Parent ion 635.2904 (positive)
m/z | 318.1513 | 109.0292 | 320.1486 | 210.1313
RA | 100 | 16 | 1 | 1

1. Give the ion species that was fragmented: [2M+H]+
2. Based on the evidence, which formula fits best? C18H20FNO3
3. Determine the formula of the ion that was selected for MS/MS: C36H41F2N2O6+
4. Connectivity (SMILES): Cc1occc1C(=O)N1CCC(CO)(Cc2ccc(F)cc2)C1
5. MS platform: Bruker timsTOF Pro 2
6. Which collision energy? 40 eV
7. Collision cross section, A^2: 247.0
